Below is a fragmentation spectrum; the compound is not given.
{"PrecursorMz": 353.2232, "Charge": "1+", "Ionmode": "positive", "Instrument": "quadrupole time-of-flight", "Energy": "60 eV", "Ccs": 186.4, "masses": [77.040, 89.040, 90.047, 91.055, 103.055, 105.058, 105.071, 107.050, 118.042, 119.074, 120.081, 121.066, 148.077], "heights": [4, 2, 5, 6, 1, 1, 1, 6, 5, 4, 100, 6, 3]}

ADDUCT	[M+H]+
FORMULA	C22H28N2O2
SMILES	CNC(=O)c1ccc(CN2CCCC(Cc3ccc(OC)cc3)C2)cc1
